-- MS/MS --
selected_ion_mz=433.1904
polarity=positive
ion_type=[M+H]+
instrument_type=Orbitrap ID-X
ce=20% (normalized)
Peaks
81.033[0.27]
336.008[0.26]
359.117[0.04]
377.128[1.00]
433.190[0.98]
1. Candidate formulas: C21H28N4O4S (0.0 ppm), C18H32ClF3N2O2S (+1.4 ppm), C22H29FN4S2 (+3.1 ppm); 83 CHNOPSFCl formulas within 5 ppm
2. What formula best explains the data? C21H28N4O4S
3. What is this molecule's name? RIP2 kinase inhibitor 2
4. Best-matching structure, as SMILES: COCCOc1cc2nccc(Nc3n[nH]c(C)c3C)c2cc1S(=O)(=O)C(C)(C)C
